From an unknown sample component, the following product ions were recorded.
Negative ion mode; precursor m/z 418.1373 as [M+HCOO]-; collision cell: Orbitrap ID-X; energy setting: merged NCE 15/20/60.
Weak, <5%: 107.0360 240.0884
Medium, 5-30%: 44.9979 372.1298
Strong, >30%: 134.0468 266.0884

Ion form [M+HCOO]-; neutral M computed as 418.1373 - 44.9982 = 373.1391.
Mass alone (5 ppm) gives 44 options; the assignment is C17H19N5O5, error +1.3 ppm, RDBE 11.
Taking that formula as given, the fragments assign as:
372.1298 C17H18N5O5-, loss of formic acid from the adduct (CH2O2)
266.0884 C10H12N5O4-, loss of C8H8O3
240.0884 C12H10N5O-, loss of C6H10O6
134.0468 C5H4N5-, loss of C13H16O7; deprotonated adenine
npclassifier: Carbohydrates; Nucleosides; Purine nucleos(t)ides
So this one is N6-(4-Hydroxybenzyl)-adenosine, C17H19N5O5, with SMILES OCC1OC(n2cnc3c(NCc4ccc(O)cc4)ncnc32)C(O)C1O.
